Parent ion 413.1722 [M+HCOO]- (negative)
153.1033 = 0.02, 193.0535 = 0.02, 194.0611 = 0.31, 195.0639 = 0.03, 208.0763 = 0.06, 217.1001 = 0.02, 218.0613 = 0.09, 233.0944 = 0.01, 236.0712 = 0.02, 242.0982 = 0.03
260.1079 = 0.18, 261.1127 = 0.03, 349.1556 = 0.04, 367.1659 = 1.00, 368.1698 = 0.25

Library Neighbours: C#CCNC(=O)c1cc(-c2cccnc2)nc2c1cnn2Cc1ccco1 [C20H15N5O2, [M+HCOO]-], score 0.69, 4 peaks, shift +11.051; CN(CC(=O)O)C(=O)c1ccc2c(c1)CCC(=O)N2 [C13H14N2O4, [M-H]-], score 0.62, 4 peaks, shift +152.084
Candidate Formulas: C13H26ClFN6O3 (+0.3 ppm), C21H24N2O4 (+1.1 ppm), C16H27F3N2O2S (-1.5 ppm), C13H28N4O6S (+2.8 ppm), C15H33N2O2PS2 (+5.1 ppm); 70 CHNOPSFCl formulas within 10 ppm
Formula: C21H24N2O4
Rdbe: 11
Smiles: CNC(=O)CC1CN(C(=O)c2ccccc2-c2ccccc2OC)CC1O
Name: rac-2-[(3R,4S)-4-hydroxy-1-{2'-methoxy-[1,1'-biphenyl]-2-carbonyl}pyrrolidin-3-yl]-N-methylacetamide
Instrument: Bruker timsTOF Pro 2
Collision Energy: 20/40/60 eV combined
Ccs: 206.7
